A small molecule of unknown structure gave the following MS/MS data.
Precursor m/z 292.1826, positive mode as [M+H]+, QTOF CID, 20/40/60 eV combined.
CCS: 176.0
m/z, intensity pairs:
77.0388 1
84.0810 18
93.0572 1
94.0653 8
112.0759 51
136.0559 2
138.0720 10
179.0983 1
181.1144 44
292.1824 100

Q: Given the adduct [M+H]+, what is the neutral mass? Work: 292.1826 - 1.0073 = 291.1753 Da.
11 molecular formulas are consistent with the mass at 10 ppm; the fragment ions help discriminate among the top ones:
C16H22FN3O +2.2 ppm, 100%
C9H19F2N9 +7.5 ppm, 99%
C11H25N5O2S +8.3 ppm, 99%
Fragment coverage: C16H22FN3O equals C9H19F2N9. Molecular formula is C16H22FN3O (+2.2 ppm, RDBE 7).
Interpreting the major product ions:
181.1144 C10H14FN2+, loss of C6H9NO
138.0720 C8H9FN+, loss of C8H14N2O
112.0759 C6H10NO+, loss of C10H13FN2
94.0653 C6H8N+, loss of C10H15FN2O
84.0810 C5H10N+, loss of C11H13FN2O; tetrahydropyridinium (piperidine type)
These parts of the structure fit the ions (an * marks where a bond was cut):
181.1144 *N1CCN(c2ccc(F)cc2)CC1
112.0759 *C(=O)C1CCNCC1
84.0810 *C1CCNCC1
In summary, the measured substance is C1(C(=O)N2CCN(c3ccc(F)cc3)CC2)CCNCC1, of composition C16H22FN3O.
